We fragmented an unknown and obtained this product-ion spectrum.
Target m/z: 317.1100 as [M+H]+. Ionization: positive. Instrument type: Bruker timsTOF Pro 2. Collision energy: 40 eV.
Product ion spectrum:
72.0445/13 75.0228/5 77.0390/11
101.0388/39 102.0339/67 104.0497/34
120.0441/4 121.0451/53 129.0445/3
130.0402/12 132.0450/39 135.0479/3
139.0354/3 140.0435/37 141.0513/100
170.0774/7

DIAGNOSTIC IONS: 77.0390 = phenyl
FORMULA: C17H14F2N2O2
RDBE: 11
GROUPS: amide, nitrile, benzene ring, aryl fluoride
SMILES: Fc1cc(F)cc(CCNC(=O)COc2ccc(C#N)cc2)c1
